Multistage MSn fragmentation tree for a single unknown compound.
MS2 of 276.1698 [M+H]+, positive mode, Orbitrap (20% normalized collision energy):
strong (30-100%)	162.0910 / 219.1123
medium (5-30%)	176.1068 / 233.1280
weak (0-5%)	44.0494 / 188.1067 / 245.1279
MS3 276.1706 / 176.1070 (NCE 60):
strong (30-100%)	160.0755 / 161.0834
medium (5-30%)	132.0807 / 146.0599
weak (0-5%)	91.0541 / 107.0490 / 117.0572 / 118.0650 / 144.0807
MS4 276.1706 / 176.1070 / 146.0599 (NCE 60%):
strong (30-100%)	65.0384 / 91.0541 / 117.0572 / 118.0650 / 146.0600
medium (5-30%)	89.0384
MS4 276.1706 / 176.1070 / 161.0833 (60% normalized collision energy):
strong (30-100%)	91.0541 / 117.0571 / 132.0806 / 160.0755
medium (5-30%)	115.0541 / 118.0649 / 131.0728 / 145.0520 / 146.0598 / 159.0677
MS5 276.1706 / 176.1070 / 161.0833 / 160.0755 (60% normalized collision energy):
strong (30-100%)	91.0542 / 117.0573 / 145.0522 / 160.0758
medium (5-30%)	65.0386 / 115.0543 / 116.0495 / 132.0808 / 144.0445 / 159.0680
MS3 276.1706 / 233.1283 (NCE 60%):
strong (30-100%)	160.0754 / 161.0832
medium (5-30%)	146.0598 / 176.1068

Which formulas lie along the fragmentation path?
C15H22N3O2+, minus C4H8N2O gives C11H14NO+, minus C2H6 gives C9H8NO+
C15H22N3O2+, minus C4H8N2O gives C11H14NO+, minus CH3 gives C10H11NO+, minus H gives C10H10NO+
C15H22N3O2+, minus C2H5N gives C13H17N2O2+
Q: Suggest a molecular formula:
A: C15H21N3O2
Q: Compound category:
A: Organoheterocyclic compounds > Indoles and derivatives > Pyrroloindoles
Q: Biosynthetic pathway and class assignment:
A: Alkaloids / Tryptophan alkaloids / Pyrroloindole alkaloids
Q: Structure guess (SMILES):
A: C12N(C)CCC1(C)c1cc(OC(=O)NC)ccc1N2C
Q: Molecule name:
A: physostigmine
Q: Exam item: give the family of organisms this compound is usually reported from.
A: Streptomycetaceae
